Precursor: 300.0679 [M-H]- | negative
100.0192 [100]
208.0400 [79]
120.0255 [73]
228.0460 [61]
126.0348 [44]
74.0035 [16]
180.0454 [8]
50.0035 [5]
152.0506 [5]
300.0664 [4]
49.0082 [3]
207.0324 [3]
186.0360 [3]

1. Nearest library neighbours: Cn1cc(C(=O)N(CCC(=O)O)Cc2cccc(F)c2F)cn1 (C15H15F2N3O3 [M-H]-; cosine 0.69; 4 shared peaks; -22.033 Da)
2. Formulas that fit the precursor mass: C16H12FNO4 (+0.5 ppm), C8H16FN3O6S (+2.6 ppm), C10H18Cl2FN3O2 (-2.8 ppm), C11H21ClFNOS2 (+4.9 ppm); 27 CHNOPSFCl formulas within 5 ppm
3. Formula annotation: C16H12FNO4
4. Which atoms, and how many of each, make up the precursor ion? C16H11FNO4-
5. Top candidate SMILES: CC(Oc1ccc(Oc2ccc(C#N)cc2F)cc1)C(=O)O
6. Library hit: Cyhalofop
7. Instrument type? Orbitrap ID-X, MSn scans merged into one pseudo-MS2
8. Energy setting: merged NCE 15/20/40/60
